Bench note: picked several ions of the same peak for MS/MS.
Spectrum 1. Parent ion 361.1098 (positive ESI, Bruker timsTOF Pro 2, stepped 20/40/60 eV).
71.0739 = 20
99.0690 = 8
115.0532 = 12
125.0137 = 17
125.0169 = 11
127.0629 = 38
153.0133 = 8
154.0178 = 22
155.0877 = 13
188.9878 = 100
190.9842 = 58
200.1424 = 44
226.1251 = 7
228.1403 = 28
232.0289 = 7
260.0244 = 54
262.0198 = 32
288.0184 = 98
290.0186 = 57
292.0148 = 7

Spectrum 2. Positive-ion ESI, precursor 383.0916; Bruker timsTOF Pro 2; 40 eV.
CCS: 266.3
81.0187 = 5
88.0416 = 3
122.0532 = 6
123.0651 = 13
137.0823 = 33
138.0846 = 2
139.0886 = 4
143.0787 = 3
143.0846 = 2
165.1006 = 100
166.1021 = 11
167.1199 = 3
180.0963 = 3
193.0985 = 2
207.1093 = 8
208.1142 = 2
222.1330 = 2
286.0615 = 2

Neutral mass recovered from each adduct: 360.1025 from 361.1098 as [M+H]+, 360.1024 from 383.0916 as [M+Na]+.
{"formula": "C16H22Cl2N2O3", "fragments": "from the [M+H]+ precursor, 288.0184 C12H12Cl2NO3+, 260.0244 C11H12Cl2NO2+, 188.9878 C8H7Cl2O+, 127.0629 C6H9NO2+, 71.0739 C4H9N+", "smiles": "Clc1ccc(OC(C)C(=O)N(C)CC(=O)NC(C)(C)C)c(Cl)c1"}
